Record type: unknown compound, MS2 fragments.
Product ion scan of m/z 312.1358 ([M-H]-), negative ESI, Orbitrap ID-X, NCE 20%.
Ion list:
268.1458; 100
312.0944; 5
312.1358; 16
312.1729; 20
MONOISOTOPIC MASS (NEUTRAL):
313.1426
Composition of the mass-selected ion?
C17H18N3O3-
Fragment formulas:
268.1458 C16H18N3O-
Can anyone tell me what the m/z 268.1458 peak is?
C16H18N3O-
Determine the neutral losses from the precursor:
CO2 (carbon dioxide) to 268.1458
Which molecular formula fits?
C17H19N3O3
How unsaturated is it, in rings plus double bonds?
10
Groups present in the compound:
carboxylic acid, amide, benzene ring, pyrrolidine, pyrazole
Compound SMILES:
Cn1nc(C(=O)O)cc1C(=O)N1CCC(Cc2ccccc2)C1
